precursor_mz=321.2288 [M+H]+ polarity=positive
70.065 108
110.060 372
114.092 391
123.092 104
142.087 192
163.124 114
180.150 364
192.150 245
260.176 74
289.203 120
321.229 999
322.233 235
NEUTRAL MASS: 320.2212
CANDIDATE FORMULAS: C17H28N4O2 (+0.9 ppm), C15H33N2O3P (-4.2 ppm), C16H32O6 (+5.1 ppm), C13H24N10 (+9.3 ppm); 13 CHNOPSFCl formulas within 10 ppm
FORMULA: C17H28N4O2
FRAGMENTS: 289.203 C16H25N4O+; 192.150 C11H18N3+; 180.150 C10H18N3+; 163.124 C10H15N2+; 142.087 C7H12NO2+; 114.092 C6H12NO+; 110.060 C6H8NO+; 70.065 C4H8N+
DIAGNOSTIC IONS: 70.065 = pyrrolinium (proline/pyrrolidine immonium)
RDBE: 6
SMILES: C1CNCCC1(OC)C(=O)N1CCCC1c1c(C)nn(C)c1C
INSTRUMENT: Bruker timsTOF Pro 2
COLLISION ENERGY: 20 eV
CCS: 176.3
